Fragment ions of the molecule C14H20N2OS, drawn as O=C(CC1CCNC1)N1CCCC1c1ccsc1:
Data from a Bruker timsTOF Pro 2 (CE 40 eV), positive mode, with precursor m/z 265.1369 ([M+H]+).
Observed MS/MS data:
strong (>30%): 112.0767 [C6H10NO+] 137.0429 [C8H9S+]
medium (5-30%): 68.0508 [C4H6N+] 97.0119 [C5H5S+] 103.0553 135.0274 [C8H7S+] 154.0699 [C8H12NS+]
weak (<5%): 69.0344 [C4H5O+] 84.0819 [C5H10N+] 91.0553 111.0275 [C6H7S+] 265.1375 [C14H21N2OS+]
Ion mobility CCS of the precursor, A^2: 162.2
